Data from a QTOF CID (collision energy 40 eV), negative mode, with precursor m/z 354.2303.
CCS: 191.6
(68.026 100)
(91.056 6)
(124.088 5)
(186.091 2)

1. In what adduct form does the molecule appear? [M-H]-
2. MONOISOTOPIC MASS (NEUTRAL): 355.2372
3. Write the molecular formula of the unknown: C20H29N5O
4. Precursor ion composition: C20H28N5O-
5. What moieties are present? urea, benzene ring, piperidine
6. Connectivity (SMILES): n1cnn(C2CCCN(C(=O)NC(c3cccc(C)c3)C(C)(C)C)C2)c1
7. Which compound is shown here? N-[2,2-dimethyl-1-(3-methylphenyl)propyl]-3-(1H-1,2,4-triazol-1-yl)piperidine-1-carboxamide
